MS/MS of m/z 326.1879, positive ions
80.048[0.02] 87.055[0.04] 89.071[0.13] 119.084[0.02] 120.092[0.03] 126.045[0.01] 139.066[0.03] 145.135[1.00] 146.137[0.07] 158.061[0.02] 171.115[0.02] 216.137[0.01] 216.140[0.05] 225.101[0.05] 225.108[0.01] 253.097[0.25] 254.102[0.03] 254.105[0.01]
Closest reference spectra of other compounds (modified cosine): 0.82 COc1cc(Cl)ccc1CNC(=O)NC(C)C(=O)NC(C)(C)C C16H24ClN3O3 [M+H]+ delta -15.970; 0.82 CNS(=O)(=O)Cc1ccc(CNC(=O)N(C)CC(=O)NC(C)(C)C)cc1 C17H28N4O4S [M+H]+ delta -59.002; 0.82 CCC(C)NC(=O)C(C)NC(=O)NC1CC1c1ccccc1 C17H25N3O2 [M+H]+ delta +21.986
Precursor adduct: [M+H]+
Formula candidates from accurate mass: C18H28ClNO2 (-0.7 ppm), C16H24FN3O3 (+1.4 ppm), C14H29FNO4P (-3.7 ppm), C12H20FN9O (+9.7 ppm); 27 CHNOPSFCl formulas within 10 ppm
What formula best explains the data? C16H24FN3O3
What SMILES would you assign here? c1(F)ccc(OCCNC(=O)N(C)CC(=O)NC(C)(C)C)cc1
Compound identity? N-tert-butyl-2-({[2-(4-fluorophenoxy)ethyl]carbamoyl}(methyl)amino)acetamide
Which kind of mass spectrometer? Bruker timsTOF Pro 2
Energy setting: stepped 20/40/60 eV
CCS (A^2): 185.4
